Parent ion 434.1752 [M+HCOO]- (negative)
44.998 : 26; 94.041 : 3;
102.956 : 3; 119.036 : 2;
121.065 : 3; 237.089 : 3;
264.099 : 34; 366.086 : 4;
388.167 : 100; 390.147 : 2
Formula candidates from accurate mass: C12H23N9O6 (-0.3 ppm), C18H21F2N7O (-1.5 ppm), C21H20FN7 (+1.5 ppm), C14H32ClN3O5S (+4.8 ppm); 44 CHNOPSFCl formulas within 5 ppm. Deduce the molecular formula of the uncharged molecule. C21H20FN7. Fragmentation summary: 388.167 C21H19FN7-; 264.099 C13H10N7-; 237.089 C12H9N6-. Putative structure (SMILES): CC(Nc1cc(-c2cnn(C)c2)cc(Nc2cnccn2)n1)c1ccc(F)cc1. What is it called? ilginatinib. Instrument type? Orbitrap ID-X. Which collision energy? NCE 15/20/60 merged.
